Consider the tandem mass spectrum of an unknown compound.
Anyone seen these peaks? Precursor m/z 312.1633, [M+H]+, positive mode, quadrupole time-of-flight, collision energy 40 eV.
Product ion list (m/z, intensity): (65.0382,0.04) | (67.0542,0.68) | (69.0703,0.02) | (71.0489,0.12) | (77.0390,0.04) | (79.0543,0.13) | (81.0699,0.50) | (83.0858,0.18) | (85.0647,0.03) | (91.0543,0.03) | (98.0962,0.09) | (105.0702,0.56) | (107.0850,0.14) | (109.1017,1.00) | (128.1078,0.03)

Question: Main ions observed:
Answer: 109.1017 C8H13+, 107.0850 C8H11+, 105.0702 C8H9+, 83.0858 C6H11+, 81.0699 C6H9+, 79.0543 C6H7+, 71.0489 C4H7O+, 67.0542 C5H7+
Question: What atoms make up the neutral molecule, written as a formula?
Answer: C16H25NO3S
Question: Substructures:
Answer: sulfonamide, benzene ring
Question: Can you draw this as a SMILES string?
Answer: Cc1ccc(C)c(S(=O)(=O)NC2CCOC(C(C)C)C2)c1
